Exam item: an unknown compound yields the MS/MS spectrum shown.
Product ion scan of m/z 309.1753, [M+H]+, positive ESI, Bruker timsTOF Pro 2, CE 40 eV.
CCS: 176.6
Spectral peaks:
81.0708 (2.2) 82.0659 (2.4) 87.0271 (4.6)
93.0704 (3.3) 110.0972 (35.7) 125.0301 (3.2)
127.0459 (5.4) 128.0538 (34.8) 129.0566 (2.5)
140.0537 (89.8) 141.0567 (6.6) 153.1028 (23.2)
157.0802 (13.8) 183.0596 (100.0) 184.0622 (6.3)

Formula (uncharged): C15H24N4OS. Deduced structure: CCc1cnc(CCNC(=O)NC2CC23CCNCC3)s1.
